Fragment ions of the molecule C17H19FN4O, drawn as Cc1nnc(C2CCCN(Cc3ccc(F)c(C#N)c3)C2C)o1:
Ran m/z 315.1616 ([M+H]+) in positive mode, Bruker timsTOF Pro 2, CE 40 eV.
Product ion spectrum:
MZ 107.030 INT 8 (C7H4F+), MZ 124.088 INT 10, MZ 134.041 INT 100 (C8H5FN+), MZ 139.087 INT 29 (C7H11N2O+), MZ 191.099 INT 2 (C11H12FN2+).
